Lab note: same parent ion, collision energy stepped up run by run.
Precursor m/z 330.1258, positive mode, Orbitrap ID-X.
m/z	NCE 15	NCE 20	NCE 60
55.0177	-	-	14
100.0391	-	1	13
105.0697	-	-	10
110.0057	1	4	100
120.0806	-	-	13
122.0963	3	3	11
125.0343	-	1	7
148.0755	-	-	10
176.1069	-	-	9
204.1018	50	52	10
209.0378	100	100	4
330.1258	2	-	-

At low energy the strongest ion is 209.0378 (C9H9N2O2S+), but at high energy 110.0057 (C5H4NS+) outgrows it.
adduct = [M+H]+
fragments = 209.0378 C9H9N2O2S+, 204.1018 C12H14NO2+, 148.0755 C9H10NO+, 122.0963 C8H12N+, 120.0806 C8H10N+, 110.0057 C5H4NS+, 105.0697 C8H9+, 100.0391 C4H6NO2+
formula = C17H19N3O2S
smiles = Cc1ccc(NC(=O)CCC(=O)NN=Cc2cccs2)cc1C
